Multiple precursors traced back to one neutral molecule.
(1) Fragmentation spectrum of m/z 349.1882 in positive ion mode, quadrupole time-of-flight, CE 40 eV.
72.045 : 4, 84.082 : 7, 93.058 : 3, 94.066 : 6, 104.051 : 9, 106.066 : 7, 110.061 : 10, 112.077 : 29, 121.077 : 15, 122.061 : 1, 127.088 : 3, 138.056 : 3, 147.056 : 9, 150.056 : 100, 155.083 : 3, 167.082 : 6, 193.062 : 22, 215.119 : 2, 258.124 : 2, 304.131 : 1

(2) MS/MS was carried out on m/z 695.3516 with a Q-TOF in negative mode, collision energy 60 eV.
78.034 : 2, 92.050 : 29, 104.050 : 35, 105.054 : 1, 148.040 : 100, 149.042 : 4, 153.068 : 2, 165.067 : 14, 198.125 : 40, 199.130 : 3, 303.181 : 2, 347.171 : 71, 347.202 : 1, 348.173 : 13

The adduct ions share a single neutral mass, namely 348.1809 from 349.1882 as [M+H]+; 348.1794 from 695.3516 as [2M-H]-.
{"formula": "C17H24N4O4", "fragments": "from the [M+H]+ precursor, 193.062 C9H9N2O3+, 150.056 C8H8NO2+, 121.077 C7H9N2+, 112.077 C6H10NO+, 110.061 C6H8NO+", "smiles": "CN(C)C(=O)N1CCC(C(=O)NC(Cc2ccncc2)C(=O)O)CC1"}
